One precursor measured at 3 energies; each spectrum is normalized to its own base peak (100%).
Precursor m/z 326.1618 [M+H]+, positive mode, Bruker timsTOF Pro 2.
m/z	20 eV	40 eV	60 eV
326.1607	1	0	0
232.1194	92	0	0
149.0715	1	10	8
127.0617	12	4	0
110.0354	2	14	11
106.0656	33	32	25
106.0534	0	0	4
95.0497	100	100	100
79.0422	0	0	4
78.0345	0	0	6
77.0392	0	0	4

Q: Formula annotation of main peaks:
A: 232.1194 C11H14N5O+, 149.0715 C8H9N2O+, 127.0617 C4H7N4O+, 110.0354 C4H4N3O+, 106.0656 C7H8N+, 95.0497 C6H7O+
Q: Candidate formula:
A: C17H19N5O2
Q: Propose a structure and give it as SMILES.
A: Cc1ccc(Cn2nccc2NC(=O)NC(C)c2cccnc2)o1
